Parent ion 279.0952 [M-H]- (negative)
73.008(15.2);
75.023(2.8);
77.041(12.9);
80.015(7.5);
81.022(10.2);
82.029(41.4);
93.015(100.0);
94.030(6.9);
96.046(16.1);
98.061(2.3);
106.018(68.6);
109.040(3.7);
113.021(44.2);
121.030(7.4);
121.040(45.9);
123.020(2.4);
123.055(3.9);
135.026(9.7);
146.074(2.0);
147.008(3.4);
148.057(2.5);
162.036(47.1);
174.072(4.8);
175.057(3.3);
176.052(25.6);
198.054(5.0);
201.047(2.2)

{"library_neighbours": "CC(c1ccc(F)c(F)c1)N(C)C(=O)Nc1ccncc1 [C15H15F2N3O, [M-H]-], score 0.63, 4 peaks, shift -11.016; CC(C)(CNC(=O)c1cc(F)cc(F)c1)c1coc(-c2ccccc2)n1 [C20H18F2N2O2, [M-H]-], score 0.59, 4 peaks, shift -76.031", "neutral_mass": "280.1023", "formula": "C14H14F2N2O2", "fragments": "162.036 C9H5FNO-, 121.040 C6H5N2O-, 113.021 C6H3F2-, 106.018 C5H2N2O-, 96.046 C5H6NO-, 93.015 C6H2F-, 82.029 C4H4NO-, 73.008 C6H-", "name": "N-[1-(2,4-difluorophenyl)ethyl]-3,5-dimethyl-1,2-oxazole-4-carboxamide", "smiles": "Cc1noc(C)c1C(=O)NC(C)c1ccc(F)cc1F", "instrument": "Bruker timsTOF Pro 2", "collision_energy": "40 eV", "ccs": "172.2"}
